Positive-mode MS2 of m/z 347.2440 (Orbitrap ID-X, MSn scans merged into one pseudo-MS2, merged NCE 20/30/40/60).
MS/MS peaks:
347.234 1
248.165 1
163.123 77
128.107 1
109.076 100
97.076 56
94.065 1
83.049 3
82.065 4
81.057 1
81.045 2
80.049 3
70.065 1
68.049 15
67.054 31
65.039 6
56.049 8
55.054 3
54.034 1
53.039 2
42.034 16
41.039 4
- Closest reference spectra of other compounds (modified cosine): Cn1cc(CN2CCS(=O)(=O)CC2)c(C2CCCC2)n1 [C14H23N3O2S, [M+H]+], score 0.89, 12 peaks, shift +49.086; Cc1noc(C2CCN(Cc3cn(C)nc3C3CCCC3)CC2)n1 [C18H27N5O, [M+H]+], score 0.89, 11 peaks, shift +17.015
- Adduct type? [M+H]+
- Formula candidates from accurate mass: C19H30N4O2 (-0.4 ppm), C19H38OS2 (+0.9 ppm), C14H31ClN8 (+2.0 ppm), C12H30N10S (-2.4 ppm), C16H31FN4O3 (-3.7 ppm); 9 CHNOPSFCl formulas within 5 ppm
- From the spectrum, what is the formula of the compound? C19H30N4O2
- Formula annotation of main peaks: 163.123 C10H15N2+, 109.076 C6H9N2+, 97.076 C5H9N2+, 68.049 C4H6N+, 67.054 C5H7+, 65.039 C5H5+, 56.049 C3H6N+, 42.034 C2H4N+
- Best-matching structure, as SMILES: Cn1cc(CN2CCN(C(=O)C3CCCO3)CC2)c(C2CCCC2)n1
- Best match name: 1-[(3-cyclopentyl-1-methyl-1H-pyrazol-4-yl)methyl]-4-(oxolane-2-carbonyl)piperazine
